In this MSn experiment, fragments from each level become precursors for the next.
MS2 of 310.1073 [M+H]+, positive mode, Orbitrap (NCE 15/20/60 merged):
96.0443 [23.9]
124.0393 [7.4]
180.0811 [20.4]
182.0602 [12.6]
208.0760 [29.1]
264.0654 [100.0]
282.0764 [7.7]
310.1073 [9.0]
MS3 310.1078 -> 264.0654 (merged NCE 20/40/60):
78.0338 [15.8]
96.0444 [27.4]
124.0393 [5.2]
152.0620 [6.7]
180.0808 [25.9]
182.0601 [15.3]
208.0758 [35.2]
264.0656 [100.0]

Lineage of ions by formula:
C18H16NO4+ -(C2H6O)-> C16H10NO3+
Question: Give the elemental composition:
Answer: C18H15NO4
Question: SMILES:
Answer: CCOC(=O)c1cc(Oc2ccccc2)c2ccccn2c1=O
